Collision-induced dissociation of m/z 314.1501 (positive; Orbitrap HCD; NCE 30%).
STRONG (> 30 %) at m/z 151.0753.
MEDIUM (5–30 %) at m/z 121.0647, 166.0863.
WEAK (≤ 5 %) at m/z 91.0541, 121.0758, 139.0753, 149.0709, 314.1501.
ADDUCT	[M+H]+
FORMULA	C17H19N3O3
NAME	6-Cyclopropyl-N-[(2,4-dimethoxyphenyl)methyl]pyrimidine-4-carboxamide
SMILES	COc1ccc(CNC(=O)c2cc(C3CC3)ncn2)c(OC)c1
